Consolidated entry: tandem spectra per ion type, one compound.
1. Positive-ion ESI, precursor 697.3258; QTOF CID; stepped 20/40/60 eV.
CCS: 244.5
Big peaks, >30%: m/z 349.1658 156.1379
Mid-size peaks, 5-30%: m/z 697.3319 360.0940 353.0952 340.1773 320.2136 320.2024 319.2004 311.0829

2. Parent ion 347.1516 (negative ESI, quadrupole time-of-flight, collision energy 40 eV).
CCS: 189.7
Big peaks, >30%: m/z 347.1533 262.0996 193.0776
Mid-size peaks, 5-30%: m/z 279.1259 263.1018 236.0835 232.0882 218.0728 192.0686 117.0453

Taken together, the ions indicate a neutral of 348.1593 from 697.3258 as [2M+H]+, 348.1589 from 347.1516 as [M-H]-.
{"formula": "C20H20N4O2", "fragments": "from the [M-H]- precursor, 279.1259 C16H15N4O-, 262.0996 C16H12N3O-, 236.0835 C14H10N3O-, 218.0728 C14H8N3-, 193.0776 C13H9N2-", "smiles": "C(=O)(c1cccc(Nc2ccc(C#N)cc2)c1)N1CCNC(=O)CC1C"}
